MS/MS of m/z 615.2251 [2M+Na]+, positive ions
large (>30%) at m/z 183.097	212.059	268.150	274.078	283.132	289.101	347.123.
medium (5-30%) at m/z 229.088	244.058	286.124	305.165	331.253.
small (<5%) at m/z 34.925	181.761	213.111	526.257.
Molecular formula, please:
C14H20N2O3S
SMILES:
Cc1cc(C)c(S(N)(=O)=O)cc1C(=O)NCC1CCC1
Which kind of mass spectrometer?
Bruker timsTOF Pro 2
Collision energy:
60 eV
